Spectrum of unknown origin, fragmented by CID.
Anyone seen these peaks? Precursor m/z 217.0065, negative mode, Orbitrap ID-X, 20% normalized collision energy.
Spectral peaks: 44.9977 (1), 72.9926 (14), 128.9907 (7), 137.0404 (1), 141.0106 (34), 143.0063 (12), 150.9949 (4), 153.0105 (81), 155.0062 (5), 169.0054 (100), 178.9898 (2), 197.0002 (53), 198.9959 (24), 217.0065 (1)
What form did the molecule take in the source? [M-H]-
Top-ranked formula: C9H8ClFO3
Output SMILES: O=C(O)C(O)Cc1c(F)cccc1Cl
